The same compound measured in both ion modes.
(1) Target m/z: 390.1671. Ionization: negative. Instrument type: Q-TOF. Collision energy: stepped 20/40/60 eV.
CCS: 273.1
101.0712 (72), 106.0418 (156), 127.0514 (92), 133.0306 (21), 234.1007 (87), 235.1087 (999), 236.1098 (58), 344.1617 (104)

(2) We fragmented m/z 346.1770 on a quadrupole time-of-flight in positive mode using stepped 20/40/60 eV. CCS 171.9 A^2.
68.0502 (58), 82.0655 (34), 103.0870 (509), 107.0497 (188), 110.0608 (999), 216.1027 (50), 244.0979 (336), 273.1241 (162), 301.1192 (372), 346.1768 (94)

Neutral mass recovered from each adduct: 345.1689 from 390.1671 as [M+HCOO]-, 345.1697 from 346.1770 as [M+H]+.
FORMULA: C18H23N3O4
FRAGMENTS: from the [M+HCOO]- precursor, 344.1617 C18H22N3O4-; 235.1087 C12H15N2O3-; 127.0514 C5H7N2O2-; 101.0712 C4H9N2O-
SMILES: CCNC(=O)CNC(=O)Cc1ccc(OCc2c(C)noc2C)cc1
